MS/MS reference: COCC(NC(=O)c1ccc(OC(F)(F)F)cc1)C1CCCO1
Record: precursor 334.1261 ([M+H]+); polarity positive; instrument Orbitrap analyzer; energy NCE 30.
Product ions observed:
* 55.018, 3 "C3H3O+"
* 57.070, 2 "C4H9+"
* 67.054, 6 "C5H7+"
* 69.070, 10 "C5H9+"
* 71.049, 49 "C4H7O+"
* 79.054, 10 "C6H7+"
* 85.065, 7 "C5H9O+"
* 96.081, 2 "C6H10N+"
* 97.065, 46 "C6H9O+"
* 115.075, 11 "C6H11O2+"
* 189.016, 67 "C8H4F3O2+"
* 206.042, 9 "C8H7F3NO2+"
* 284.090, 6 "C14H13F3NO2+"
* 302.100, 100 "C14H15F3NO3+"
